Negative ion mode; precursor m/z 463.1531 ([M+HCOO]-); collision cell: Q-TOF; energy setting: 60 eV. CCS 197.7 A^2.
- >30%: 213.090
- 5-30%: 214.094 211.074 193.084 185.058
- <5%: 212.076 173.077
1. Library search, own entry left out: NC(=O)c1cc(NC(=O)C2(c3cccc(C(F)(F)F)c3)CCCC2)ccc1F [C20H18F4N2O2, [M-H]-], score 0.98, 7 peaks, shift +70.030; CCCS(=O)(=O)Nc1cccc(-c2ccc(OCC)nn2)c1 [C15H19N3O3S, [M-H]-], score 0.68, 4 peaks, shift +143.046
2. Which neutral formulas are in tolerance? C18H30ClF3O3S (-1.7 ppm), C15H31ClN2O7S (+2.0 ppm), C19H25F3N2O3S (+2.6 ppm), C12H29Cl2N8O2P (+5.0 ppm); 176 CHNOPSFCl formulas within 10 ppm
3. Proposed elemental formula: C19H25F3N2O3S
4. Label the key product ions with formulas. 213.090 C12H12F3-; 211.074 C12H10F3-
5. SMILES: O=C(NCCN1CCS(=O)(=O)CC1)C1(c2cccc(C(F)(F)F)c2)CCCC1
